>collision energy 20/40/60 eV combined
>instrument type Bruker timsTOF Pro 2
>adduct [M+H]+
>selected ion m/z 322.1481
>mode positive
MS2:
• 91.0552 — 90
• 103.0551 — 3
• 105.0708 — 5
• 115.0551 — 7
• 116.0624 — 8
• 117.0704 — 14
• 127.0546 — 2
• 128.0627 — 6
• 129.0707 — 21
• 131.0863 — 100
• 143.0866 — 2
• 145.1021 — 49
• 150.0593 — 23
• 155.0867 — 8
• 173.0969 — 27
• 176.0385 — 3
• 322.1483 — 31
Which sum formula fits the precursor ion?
C17H24NO3S+
m/z 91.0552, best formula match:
C7H7+
What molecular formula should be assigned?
C17H23NO3S
IHD?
7
SMILES:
CC1C(NC(=O)CC2CC2Cc2ccccc2)CCS1(=O)=O
